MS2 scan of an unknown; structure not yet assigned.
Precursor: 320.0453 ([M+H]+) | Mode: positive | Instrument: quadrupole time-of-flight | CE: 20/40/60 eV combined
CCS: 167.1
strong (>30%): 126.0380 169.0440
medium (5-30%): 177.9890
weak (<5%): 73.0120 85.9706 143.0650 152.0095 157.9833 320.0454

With [M+H]+ as the ion type, we get M = 320.0453 - 1.0073 = 319.0380.
Mass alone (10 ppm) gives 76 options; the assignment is C10H11F2N5OS2, error +2.2 ppm, RDBE 7.
Explaining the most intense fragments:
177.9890 C4H2F2N3OS+, loss of C6H10N2S
169.0440 C7H9N2OS+, loss of C3H3F2N3S
Substructure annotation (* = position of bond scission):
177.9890 *C(=O)Nc1nnc(C(F)F)s1
169.0440 *C(=O)NC(C)c1nc(C)cs1
Formula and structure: C10H11F2N5OS2; Cc1csc(C(C)NC(=O)Nc2nnc(C(F)F)s2)n1
Because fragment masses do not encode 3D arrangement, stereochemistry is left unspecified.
